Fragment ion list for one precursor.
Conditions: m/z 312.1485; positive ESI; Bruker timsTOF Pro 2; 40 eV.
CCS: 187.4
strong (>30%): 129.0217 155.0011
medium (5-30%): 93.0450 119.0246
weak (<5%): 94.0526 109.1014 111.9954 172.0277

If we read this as [M+H]+, the neutral should be 312.1485 - 1.0073 = 311.1412 Da.
Formula: C15H22ClN3O2, +3.8 ppm, RDBE 6 (one of 28 candidates at 10 ppm).
Here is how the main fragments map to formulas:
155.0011 C6H4ClN2O+, loss of C9H19NO
129.0217 C5H6ClN2+, loss of C10H17NO2
119.0246 C6H3N2O+, loss of C9H20ClNO
93.0450 C5H5N2+, loss of C10H18ClNO2
What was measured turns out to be COC1CCC(CCNC(=O)Nc2cncc(Cl)c2)CC1, i.e. C15H22ClN3O2.
